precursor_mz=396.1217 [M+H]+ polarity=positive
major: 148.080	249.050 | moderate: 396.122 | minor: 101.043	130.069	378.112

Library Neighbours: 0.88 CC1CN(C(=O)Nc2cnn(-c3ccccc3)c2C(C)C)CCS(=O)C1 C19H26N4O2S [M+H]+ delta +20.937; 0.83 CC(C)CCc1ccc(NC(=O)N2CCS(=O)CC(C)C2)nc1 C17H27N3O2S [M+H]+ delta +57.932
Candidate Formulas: C17H22Cl2F3N3 (+0.3 ppm), C18H22FN3O2S2 (+1.7 ppm), C13H23ClF4N3O2P (-2.1 ppm), C11H22F4N5O2PS (-6.0 ppm), C11H21ClF3N5O5 (-9.9 ppm); 154 CHNOPSFCl formulas within 10 ppm
Formula: C18H22FN3O2S2
Groups: urea; benzene ring; thiazole; aryl fluoride
Smiles: C1(C)CN(C(=O)Nc2nc(C)c(Cc3ccccc3F)s2)CCS(=O)C1
Instrument: Bruker timsTOF Pro 2
Collision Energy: 20 eV
Ccs: 193.0
